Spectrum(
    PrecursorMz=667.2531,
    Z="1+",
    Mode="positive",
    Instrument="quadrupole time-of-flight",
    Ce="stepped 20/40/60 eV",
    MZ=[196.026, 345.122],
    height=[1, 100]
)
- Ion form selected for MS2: [2M+Na]+
- Formula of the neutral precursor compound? C19H18N2O3
